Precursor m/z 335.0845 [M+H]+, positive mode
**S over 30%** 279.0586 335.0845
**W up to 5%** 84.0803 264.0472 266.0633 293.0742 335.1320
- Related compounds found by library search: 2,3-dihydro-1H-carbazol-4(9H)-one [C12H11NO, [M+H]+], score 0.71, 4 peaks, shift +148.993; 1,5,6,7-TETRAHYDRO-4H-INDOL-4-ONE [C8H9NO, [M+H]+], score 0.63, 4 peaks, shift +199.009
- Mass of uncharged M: 334.0776
- Which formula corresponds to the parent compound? C19H14N2O2S
- Which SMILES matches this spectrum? CC(=O)COc1nc(-c2ccccc2)cc(-c2cccs2)c1C#N
- Instrument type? Orbitrap ID-X
- Energy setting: NCE 20
